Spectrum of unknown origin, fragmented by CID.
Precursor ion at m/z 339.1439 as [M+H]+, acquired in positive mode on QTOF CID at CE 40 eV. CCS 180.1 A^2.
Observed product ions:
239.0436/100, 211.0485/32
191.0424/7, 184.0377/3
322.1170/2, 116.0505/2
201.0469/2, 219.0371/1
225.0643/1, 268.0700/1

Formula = C16H17F3N4O
Groups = amide, primary amine, benzene ring, piperidine, pyrazole, trifluoromethyl
Smiles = c1cc(C(F)(F)F)n(-c2cccc(C(=O)N3CCCC(N)C3)c2)n1
Name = 1-{3-[5-(trifluoromethyl)-1H-pyrazol-1-yl]benzoyl}piperidin-3-amine
